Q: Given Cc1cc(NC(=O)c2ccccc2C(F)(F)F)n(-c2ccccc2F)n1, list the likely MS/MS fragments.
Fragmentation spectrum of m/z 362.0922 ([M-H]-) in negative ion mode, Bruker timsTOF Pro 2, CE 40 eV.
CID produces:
strong (>30%): 170.073 [C10H8N3-] 155.049 145.027 [C7H4F3-] 143.062 [C9H7N2-]
weak (<5%): 274.079 [C17H9FN3-] 168.057 [C10H6N3-]
CCS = 179.5
